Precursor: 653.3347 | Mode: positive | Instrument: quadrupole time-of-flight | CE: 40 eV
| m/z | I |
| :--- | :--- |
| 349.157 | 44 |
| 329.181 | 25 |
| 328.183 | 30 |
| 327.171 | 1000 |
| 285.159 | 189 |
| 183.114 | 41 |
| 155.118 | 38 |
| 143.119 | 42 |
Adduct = [2M+H]+
Formula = C19H22N2O3
Fragments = 327.171 C19H23N2O3+, 285.159 C17H21N2O2+, 183.114 C9H15N2O2+, 155.118 C8H15N2O+, 143.119 C7H15N2O+
Smiles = CC(=O)N1CCCN(C(=O)COc2ccc3ccccc3c2)CC1
